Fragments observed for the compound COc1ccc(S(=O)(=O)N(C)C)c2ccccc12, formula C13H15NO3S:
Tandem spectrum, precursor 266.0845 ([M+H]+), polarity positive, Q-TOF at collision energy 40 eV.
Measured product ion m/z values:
strong (>30%): 114.046 [C9H6+] 127.054 [C10H7+] 142.042 [C10H6O+] 145.065 [C10H9O+] 157.065 [C11H9O+] 173.060
medium (5-30%): 117.070 [C9H9+] 130.041
